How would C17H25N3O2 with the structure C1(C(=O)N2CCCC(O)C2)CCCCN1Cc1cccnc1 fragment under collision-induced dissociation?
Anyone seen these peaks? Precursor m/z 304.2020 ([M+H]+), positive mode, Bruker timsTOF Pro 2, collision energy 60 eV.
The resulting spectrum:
S (above 30% of base peak): 92.0502 [C6H6N+]
M (5-30%): 65.0390 [C5H5+]	175.1238 [C11H15N2+]
CCS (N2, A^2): 172.2
